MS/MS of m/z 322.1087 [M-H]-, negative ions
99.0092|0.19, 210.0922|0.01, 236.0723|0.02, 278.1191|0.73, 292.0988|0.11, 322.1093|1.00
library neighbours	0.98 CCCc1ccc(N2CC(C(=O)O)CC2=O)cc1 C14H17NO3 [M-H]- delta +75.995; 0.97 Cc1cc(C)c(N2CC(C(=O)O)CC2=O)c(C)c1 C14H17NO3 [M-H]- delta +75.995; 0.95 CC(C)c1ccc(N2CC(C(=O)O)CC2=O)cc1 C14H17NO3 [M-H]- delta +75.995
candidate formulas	C19H17NO4 (+0.7 ppm), C9H19Cl2N9 (+6.0 ppm), C10H22N5O3PS (-6.6 ppm), C11H22ClN5O2S (-7.1 ppm); 53 CHNOPSFCl formulas within 10 ppm
formula	C19H17NO4
groups	carboxylic acid; lactam; benzene ring
smiles	O=C(O)C1CC(=O)N(c2cccc(-c3ccc4c(c3)CCO4)c2)C1
instrument	Bruker timsTOF Pro 2
collision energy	20 eV
ccs	191.9
